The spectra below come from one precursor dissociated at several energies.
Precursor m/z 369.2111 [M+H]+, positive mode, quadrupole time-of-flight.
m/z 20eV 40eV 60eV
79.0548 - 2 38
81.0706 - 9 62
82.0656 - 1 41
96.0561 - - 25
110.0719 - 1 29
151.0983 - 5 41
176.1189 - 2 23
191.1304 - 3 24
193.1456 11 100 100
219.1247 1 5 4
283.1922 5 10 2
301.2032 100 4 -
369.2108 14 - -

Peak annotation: 151.0983 C7H11N4+, 96.0561 C4H6N3+, 82.0656 C5H8N+, 81.0706 C6H9+
Which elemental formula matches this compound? C18H26F2N4O2
Predicted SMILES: n1(C2CC2)cnnc1C1CCN(C(=O)C2CCC(OC(F)F)CC2)CC1
Compound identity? 4-(4-cyclopropyl-4H-1,2,4-triazol-3-yl)-1-[(1r,4r)-4-(difluoromethoxy)cyclohexanecarbonyl]piperidine
